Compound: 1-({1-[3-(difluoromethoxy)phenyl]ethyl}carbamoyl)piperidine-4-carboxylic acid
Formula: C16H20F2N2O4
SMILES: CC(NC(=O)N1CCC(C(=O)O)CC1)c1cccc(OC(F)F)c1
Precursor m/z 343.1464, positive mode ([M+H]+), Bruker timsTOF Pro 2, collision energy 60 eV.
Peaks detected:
strong (>30%): 77.0390 84.0812 103.0547 121.0654
medium (5-30%): 67.0546 91.0548 93.0701 94.0655 110.0602 112.0762 131.0498 171.0616
weak (<5%): 82.0650 102.0471 123.0606 130.0870
CCS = 177.7
